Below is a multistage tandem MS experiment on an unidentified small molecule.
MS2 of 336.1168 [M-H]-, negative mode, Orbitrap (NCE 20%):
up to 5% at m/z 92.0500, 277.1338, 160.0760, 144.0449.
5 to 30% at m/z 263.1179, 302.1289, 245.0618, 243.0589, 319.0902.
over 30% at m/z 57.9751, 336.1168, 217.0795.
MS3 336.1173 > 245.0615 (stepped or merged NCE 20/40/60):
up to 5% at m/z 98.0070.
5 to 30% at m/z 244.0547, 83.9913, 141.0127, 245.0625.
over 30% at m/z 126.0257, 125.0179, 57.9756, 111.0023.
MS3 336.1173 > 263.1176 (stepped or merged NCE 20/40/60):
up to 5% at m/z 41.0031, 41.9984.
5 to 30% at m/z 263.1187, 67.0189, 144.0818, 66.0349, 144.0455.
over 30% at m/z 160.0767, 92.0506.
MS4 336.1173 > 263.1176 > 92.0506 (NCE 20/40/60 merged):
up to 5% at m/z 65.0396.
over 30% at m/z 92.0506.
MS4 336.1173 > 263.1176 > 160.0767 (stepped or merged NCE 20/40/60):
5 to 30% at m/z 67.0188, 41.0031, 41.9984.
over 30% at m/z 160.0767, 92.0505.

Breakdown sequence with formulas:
C19H18N3OS- -(C7H7)-> C12H11N3OS-
C19H18N3OS- -(C2H3NS)-> C17H15N2O- -(C11H9NO)-> C6H6N-
C19H18N3OS- -(C2H3NS)-> C17H15N2O- -(C7H5N)-> C10H10NO-
What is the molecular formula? C19H19N3OS. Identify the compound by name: 1,6-dimethyl-N,4-diphenyl-2-thioxo-1,2,3,4-tetrahydropyrimidine-5-carboxamide. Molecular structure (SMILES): CC1=C(C(=O)Nc2ccccc2)C(c2ccccc2)NC(=S)N1C.
